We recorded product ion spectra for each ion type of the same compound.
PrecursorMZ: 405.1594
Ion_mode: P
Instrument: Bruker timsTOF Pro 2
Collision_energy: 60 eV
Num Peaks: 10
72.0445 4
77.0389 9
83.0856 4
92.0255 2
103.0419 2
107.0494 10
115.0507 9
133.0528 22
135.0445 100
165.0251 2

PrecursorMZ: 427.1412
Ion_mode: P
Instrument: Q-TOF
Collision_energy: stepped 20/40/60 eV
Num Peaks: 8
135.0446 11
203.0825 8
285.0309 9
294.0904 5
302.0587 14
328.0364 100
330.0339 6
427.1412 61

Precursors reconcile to 404.1521 from 405.1594 as [M+H]+; 404.1520 from 427.1412 as [M+Na]+.
Q: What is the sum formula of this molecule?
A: C19H24N4O4S
Q: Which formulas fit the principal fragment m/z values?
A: from the [M+Na]+ precursor, 328.0364 C13H11N3NaO4S+; 302.0587 C14H12N3O3S+; 285.0309 C12H10N2NaO3S+
Q: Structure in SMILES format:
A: COc1ccc(-c2nnc(SC(C)C(=O)NC(=O)NC3CCCCC3)o2)cc1
